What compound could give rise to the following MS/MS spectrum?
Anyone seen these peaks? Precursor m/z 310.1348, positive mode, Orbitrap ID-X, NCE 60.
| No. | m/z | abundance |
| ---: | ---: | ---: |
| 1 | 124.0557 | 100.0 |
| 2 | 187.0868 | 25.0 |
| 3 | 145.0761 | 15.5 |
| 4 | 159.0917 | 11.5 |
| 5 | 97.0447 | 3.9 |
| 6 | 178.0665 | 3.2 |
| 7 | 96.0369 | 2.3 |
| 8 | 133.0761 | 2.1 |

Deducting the [M+H]+ adduct from the precursor gives 310.1348 - 1.0073 = 309.1275 Da.
Mass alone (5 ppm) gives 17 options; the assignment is C18H16FN3O, error -0.7 ppm, RDBE 12.
So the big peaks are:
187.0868 C11H11N2O+, loss of C7H6FN
178.0665 C10H9FNO+, loss of C8H8N2
159.0917 C10H11N2+, loss of C8H6FNO
145.0761 C9H9N2+, loss of C9H8FNO
124.0557 C7H7FN+, loss of C11H10N2O
97.0447 C6H6F+, loss of C12H11N3O
Observed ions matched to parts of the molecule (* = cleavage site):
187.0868 *C(=O)CC(*)c1nc2ccccc2n1C
178.0665 *C1CC(=O)N(c2ccc(F)cc2)C1
145.0761 *C(*)c1nc2ccccc2n1C
124.0557 *CN(*)c1ccc(F)cc1
Solution: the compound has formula C18H16FN3O and SMILES Cn1c(C2CC(=O)N(c3ccc(F)cc3)C2)nc2ccccc21.
